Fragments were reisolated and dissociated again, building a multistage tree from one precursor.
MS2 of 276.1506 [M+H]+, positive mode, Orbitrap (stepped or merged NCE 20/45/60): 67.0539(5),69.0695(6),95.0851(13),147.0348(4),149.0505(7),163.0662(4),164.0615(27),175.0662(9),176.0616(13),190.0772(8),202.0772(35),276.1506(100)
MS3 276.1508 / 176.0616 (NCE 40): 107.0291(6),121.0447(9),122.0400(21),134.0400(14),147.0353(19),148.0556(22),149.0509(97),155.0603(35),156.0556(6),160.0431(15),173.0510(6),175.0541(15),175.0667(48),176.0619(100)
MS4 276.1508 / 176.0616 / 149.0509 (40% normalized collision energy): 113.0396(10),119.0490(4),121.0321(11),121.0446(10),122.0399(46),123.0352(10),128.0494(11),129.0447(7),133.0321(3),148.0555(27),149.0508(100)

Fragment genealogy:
C15H19FN3O+, minus C6H12O gives C9H7FN3+, minus CHN gives C8H6FN2+
Best-fit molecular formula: C15H18FN3O
What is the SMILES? CC1(C)CCC(CNc2ncnc3ccc(F)cc23)O1
